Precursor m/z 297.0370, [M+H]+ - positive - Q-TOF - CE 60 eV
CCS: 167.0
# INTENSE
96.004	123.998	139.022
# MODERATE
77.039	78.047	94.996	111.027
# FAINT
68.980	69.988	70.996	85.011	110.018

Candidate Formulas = C12H12N2O3S2 (+2.7 ppm), C9H16ClF3OS2 (+4.7 ppm), C9H10F2N2O5S (+6.3 ppm), C12H12F4S2 (-6.5 ppm); 73 CHNOPSFCl formulas within 10 ppm
Formula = C12H12N2O3S2
Fragments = 139.022 C7H7OS+, 123.998 C6H4OS+, 96.004 C5H4S+
Smiles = CCc1ccc(C(=O)NCc2nc(C(=O)O)cs2)s1
